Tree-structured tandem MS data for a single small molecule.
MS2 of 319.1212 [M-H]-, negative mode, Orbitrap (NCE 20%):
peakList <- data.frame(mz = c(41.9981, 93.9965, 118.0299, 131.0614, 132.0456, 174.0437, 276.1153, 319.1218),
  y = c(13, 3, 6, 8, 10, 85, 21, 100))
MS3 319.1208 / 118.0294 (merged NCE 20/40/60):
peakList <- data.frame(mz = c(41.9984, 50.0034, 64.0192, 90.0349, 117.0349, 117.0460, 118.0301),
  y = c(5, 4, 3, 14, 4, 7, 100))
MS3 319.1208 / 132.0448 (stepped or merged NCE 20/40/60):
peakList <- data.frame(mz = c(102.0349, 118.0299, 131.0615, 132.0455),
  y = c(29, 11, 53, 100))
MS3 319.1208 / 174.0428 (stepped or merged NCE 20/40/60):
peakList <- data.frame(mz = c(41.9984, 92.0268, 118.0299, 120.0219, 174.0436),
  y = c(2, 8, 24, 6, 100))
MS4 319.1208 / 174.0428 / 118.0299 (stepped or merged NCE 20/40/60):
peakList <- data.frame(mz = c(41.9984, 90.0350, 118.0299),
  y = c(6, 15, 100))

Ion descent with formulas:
C18H15N4O2-, minus C11H11N3O gives C7H4NO-
C18H15N4O2-, minus C10H9N3O gives C8H6NO-
C18H15N4O2-, minus C9H9N2 gives C9H6N2O2-, minus C2H2NO gives C7H4NO-
{"formula": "C18H16N4O2", "smiles": "Cn1c(CNC(=O)Cc2noc3ccccc23)nc2ccccc21"}
